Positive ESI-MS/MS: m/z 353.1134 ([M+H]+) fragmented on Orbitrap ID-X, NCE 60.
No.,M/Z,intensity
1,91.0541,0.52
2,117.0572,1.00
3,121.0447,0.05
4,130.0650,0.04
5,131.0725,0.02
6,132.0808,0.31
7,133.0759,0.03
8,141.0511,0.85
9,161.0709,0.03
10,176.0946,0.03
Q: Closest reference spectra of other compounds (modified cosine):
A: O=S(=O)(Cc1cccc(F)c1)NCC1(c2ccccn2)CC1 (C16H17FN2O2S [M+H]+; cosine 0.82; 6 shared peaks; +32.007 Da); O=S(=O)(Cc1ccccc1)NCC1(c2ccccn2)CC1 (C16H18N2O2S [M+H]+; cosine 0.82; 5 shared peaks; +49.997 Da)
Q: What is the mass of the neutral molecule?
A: 352.1057
Q: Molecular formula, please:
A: C17H18F2N2O2S
Q: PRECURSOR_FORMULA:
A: C17H19F2N2O2S+
Q: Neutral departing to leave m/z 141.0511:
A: C9H12N2O2S
Q: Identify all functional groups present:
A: sulfonamide; benzene ring; pyridine
Q: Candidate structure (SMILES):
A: O=S(=O)(Cc1ccc(C(F)F)cc1)NCC1(c2ccccn2)CC1
